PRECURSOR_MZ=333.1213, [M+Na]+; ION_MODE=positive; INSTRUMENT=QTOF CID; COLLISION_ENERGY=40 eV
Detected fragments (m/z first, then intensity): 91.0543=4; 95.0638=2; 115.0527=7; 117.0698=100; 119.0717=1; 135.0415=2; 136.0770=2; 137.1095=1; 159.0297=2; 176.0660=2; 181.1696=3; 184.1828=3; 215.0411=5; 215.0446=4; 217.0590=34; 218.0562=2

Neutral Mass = 310.1317
Precursor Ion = C18H18N2NaO3+
Fragments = 217.0590 C9H10N2NaO3+, 215.0411 C9H8N2NaO3+, 117.0698 C9H9+, 91.0543 C7H7+
Diagnostic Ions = 91.0543 = benzyl/tropylium
Formula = C18H18N2O3
Rdbe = 11
Groups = ester, amide, methoxy, benzene ring, pyridine
Name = methyl 6-[(2,3-dihydro-1H-inden-1-yl)(methyl)carbamoyl]pyridine-2-carboxylate
Smiles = COC(=O)c1cccc(C(=O)N(C)C2CCc3ccccc32)n1
